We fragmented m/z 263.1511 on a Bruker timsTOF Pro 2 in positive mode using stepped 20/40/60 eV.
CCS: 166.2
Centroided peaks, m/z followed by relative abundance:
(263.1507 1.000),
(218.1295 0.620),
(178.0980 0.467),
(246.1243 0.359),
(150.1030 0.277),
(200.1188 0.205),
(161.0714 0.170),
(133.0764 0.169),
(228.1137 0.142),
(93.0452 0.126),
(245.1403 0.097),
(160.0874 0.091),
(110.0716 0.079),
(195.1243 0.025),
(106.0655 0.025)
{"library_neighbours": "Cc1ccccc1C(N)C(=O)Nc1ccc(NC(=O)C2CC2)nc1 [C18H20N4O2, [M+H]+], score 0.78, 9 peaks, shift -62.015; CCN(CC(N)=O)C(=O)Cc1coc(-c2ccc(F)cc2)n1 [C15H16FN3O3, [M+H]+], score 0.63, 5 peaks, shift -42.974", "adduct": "[M+H]+", "candidate_formulas": "C11H23N2O3P (-3.1 ppm), C13H18N4O2 (+3.2 ppm), C12H23ClN2O2 (-3.7 ppm), C8H18F4N4O (+8.2 ppm), C10H22N4O2S (-9.6 ppm); 9 CHNOPSFCl formulas within 10 ppm", "formula": "C13H18N4O2", "neutral_losses": "H3N (ammonia) to 246.1243; CH3NO (formamide (or NH3 + CO)) to 218.1295", "smiles": "CC(C)(N)C(=O)Nc1ccc(NC(=O)C2CC2)nc1", "name": "N-[5-(2-amino-2-methylpropanamido)pyridin-2-yl]cyclopropanecarboxamide"}
